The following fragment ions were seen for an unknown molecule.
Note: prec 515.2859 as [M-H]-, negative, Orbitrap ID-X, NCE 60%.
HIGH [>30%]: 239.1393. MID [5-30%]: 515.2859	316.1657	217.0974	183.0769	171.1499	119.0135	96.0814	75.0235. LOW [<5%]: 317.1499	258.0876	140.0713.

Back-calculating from [M-H]-, 515.2859 + 1.0073 yields a neutral mass of 516.2932 Da.
Only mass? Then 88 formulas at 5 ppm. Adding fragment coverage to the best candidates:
C20H37FN10O5 -0.1 ppm, 98%
C21H41N8O5P -1.1 ppm, 98%
C23H36N10O4 +2.1 ppm, 100%
C27H40N4O6 -3.1 ppm, 100%
Fragments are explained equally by C27H40N4O6 and C23H36N10O4; identified formula C27H40N4O6 (-3.1 ppm, RDBE 10).
Fragment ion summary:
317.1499 C17H21N2O4-, loss of C10H18N2O2
316.1657 C17H22N3O3-, loss of C10H17NO3
239.1393 C12H19N2O3-, loss of C15H20N2O3
217.0974 C12H13N2O2-, loss of C15H26N2O4
183.0769 C8H11N2O3-, loss of C19H28N2O3
171.1499 C9H19N2O-, loss of C18H20N2O5
119.0135 C7H3O2-, loss of C20H36N4O4
96.0814 C6H10N-, loss of C21H29N3O6
75.0235 C6H3-, loss of C21H36N4O6
Fragment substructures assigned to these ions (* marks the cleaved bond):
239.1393 *C1C(=O)N(CCCC)C(=O)N(CCCC)C1=O
Result: DiBAC4(3) | C27H40N4O6 | CCCCN1C(=O)C(=CC=CC2C(=O)N(CCCC)C(=O)N(CCCC)C2=O)C(=O)N(CCCC)C1=O
